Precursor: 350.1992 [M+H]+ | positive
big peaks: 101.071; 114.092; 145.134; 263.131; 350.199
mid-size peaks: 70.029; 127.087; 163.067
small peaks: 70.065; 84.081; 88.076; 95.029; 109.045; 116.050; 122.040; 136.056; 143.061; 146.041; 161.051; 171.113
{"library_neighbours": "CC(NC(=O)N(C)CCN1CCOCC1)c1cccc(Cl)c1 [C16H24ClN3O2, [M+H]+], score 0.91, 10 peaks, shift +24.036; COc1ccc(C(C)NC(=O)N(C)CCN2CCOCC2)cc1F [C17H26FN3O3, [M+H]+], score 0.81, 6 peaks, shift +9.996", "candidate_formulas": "C12H27F4N5S (-1.2 ppm), C17H24FN5O2 (+1.5 ppm), C15H29FN3O3P (-3.2 ppm), C11H26F3N5O4 (-5.1 ppm); 29 CHNOPSFCl formulas within 10 ppm", "formula": "C17H24FN5O2", "fragments": "263.131 C13H16FN4O+, 163.067 C9H8FN2+, 146.041 C9H5FN+, 145.134 C7H17N2O+, 127.087 C6H11N2O+, 114.092 C6H12NO+, 101.071 C4H9N2O+, 70.029 C3H4NO+", "neutral_losses": "C4H9NO (morpholine) to 263.131", "smiles": "CN(CCN1CCOCC1)C(=O)NCCNc1cccc(F)c1C#N", "name": "1-{2-[(2-cyano-3-fluorophenyl)amino]ethyl}-3-methyl-3-[2-(morpholin-4-yl)ethyl]urea", "instrument": "Bruker timsTOF Pro 2", "collision_energy": "20/40/60 eV combined", "ccs": "178.7"}
